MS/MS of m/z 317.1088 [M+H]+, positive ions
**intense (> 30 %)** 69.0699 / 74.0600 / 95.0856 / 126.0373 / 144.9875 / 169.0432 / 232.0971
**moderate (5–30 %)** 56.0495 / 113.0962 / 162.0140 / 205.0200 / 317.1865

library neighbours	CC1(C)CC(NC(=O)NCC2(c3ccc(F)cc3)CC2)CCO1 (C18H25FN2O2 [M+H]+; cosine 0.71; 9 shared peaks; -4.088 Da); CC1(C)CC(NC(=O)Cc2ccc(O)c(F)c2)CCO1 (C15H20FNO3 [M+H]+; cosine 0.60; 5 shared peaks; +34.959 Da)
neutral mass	316.1012
formula	C14H21ClN2O2S
fragments	169.0432 C7H9N2OS+; 126.0373 C6H8NS+; 95.0856 C7H11+; 74.0600 C3H8NO+; 69.0699 C5H9+
rdbe	5
smiles	CC1(C)CC(NC(=O)NCCc2ccc(Cl)s2)CCO1
instrument	Orbitrap ID-X
collision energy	30% (normalized)
